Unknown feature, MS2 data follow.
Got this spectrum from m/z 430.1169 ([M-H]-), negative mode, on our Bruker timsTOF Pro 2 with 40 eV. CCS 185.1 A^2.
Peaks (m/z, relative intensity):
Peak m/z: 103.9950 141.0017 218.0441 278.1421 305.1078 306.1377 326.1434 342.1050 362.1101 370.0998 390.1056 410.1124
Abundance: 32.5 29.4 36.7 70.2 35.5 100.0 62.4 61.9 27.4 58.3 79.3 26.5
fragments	410.1124 C17H18F2N5O3S-, 390.1056 C17H17FN5O3S-, 370.0998 C17H16N5O3S-, 305.1078 C14H17N4O2S-, 141.0017 C6H5O2S-, 103.9950 C3F2NO-
formula	C17H20F3N5O3S
name	4-{[3-(5-methyl-1H-1,2,4-triazol-3-yl)piperidin-1-yl]sulfonyl}-N-(2,2,2-trifluoroethyl)benzamide
smiles	Cc1nc(C2CCCN(S(=O)(=O)c3ccc(C(=O)NCC(F)(F)F)cc3)C2)n[nH]1
